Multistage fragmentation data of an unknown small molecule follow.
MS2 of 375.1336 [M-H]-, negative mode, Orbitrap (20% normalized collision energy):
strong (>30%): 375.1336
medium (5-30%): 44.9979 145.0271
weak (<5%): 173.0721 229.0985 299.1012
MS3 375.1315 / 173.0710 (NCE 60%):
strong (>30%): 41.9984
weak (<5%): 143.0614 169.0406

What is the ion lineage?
C20H18F3N2O2-, minus C10H9F3O gives C10H9N2O-
Provide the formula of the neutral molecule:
C20H19F3N2O2
Enter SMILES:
c1cccc(C(F)(F)F)c1C(=O)Nc1ccc2c(c1)N(C(=O)CC)CCC2
What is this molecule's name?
N-(1-propanoyl-1,2,3,4-tetrahydroquinolin-7-yl)-2-(trifluoromethyl)benzamide
